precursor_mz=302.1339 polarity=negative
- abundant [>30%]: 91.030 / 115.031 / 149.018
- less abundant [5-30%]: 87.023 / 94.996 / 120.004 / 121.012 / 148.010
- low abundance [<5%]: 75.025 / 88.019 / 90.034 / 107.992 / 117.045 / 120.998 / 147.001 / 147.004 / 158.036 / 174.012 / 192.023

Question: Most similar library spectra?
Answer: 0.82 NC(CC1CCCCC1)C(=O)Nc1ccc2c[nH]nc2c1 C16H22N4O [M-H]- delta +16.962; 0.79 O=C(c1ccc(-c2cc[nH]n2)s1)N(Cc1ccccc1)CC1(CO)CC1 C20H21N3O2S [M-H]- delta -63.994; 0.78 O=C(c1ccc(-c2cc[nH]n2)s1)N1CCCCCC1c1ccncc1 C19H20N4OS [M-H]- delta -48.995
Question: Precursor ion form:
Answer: [M-H]-
Question: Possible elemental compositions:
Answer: C12H24ClF2NO3 (-0.3 ppm), C16H21N3OS (+2.1 ppm), C13H19F6N (-3.3 ppm), C9H22FN3O7 (-9.9 ppm); 29 CHNOPSFCl formulas within 10 ppm
Question: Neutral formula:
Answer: C16H21N3OS
Question: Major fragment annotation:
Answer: 192.023 C8H6N3OS-, 149.018 C7H5N2S-, 148.010 C7H4N2S-, 147.001 C7H3N2S-, 94.996 C5H3S-
Question: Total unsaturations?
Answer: 8
Question: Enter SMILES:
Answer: CC1CCC(NC(=O)c2ccc(-c3cc[nH]n3)s2)C(C)C1
Question: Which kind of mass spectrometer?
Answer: Bruker timsTOF Pro 2
Question: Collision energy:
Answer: 60 eV
Question: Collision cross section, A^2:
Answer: 184.5
